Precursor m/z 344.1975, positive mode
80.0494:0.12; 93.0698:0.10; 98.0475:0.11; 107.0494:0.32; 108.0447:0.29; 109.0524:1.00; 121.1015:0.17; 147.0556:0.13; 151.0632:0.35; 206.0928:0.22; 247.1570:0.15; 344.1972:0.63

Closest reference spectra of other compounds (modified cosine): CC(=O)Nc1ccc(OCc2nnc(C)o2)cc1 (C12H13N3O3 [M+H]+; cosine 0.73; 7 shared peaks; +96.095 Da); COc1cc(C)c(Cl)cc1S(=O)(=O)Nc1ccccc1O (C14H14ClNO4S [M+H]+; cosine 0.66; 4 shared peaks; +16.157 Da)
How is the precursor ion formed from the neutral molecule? [M+H]+
So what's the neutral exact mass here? 343.1896
Possible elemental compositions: C12H25N9OS (-0.2 ppm), C19H25N3O3 (+1.8 ppm), C12H30N3O6P (+8.7 ppm); 40 CHNOPSFCl formulas within 10 ppm
Write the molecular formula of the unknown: C19H25N3O3
Which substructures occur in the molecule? amide; benzene ring
Identify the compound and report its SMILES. O(Cc1nnc(C)o1)c1ccc(NC(=O)CCC2CCCCC2)cc1
Instrument: Bruker timsTOF Pro 2
Which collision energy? 20/40/60 eV combined
CCS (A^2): 190.9
